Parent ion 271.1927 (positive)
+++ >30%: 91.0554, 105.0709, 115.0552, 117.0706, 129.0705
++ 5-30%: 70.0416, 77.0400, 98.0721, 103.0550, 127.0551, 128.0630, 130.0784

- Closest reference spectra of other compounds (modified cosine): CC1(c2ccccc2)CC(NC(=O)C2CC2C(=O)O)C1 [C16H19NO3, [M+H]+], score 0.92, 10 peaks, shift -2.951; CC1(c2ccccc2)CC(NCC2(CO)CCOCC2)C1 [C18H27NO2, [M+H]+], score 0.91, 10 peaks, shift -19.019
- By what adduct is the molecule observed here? [M+H]+
- Possible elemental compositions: C13H23FN4O (-0.6 ppm), C16H22N4 (+3.6 ppm), C10H24F2N4O2 (-4.8 ppm), C15H26O4 (+8.6 ppm), C13H26N4S (-8.9 ppm); 6 CHNOPSFCl formulas within 10 ppm
- Provide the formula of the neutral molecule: C16H22N4
- Annotate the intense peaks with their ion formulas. 129.0705 C10H9+, 117.0706 C9H9+, 115.0552 C9H7+, 105.0709 C8H9+, 91.0554 C7H7+
- Which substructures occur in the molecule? secondary amine; benzene ring
- Putative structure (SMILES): CCn1ncnc1CNC1CC(C)(c2ccccc2)C1
- Instrument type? Bruker timsTOF Pro 2
- Collision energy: 60 eV
